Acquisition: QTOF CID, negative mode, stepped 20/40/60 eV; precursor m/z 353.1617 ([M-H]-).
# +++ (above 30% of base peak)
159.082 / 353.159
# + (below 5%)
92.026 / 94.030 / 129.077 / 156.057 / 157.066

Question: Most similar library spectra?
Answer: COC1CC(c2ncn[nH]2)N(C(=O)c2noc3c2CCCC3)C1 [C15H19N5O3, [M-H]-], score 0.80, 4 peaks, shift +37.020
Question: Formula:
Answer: C19H22N4O3
Question: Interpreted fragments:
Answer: 159.082 C11H11O-, 157.066 C11H9O-, 156.057 C9H6N3-
Question: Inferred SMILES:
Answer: CN(C)C(=O)Cn1ccc(NC(=O)C2CC23CCOc2ccccc23)n1
